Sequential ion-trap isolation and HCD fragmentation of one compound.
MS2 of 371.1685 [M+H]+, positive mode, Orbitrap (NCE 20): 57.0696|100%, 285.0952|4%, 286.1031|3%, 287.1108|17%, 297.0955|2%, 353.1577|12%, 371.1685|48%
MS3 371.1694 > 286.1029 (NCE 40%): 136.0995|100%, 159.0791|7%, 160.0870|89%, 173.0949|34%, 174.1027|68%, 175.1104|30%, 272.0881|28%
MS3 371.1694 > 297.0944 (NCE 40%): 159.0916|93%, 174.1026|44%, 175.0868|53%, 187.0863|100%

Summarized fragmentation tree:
C17H22F3N4O2+ -(CH11FO2)-> C16H11F2N4+
Formula	C17H21F3N4O2
Smiles	CC(C)(C)C(=O)Nc1ccc(N(C)C)cc1Cc1nnc(C(F)(F)F)o1
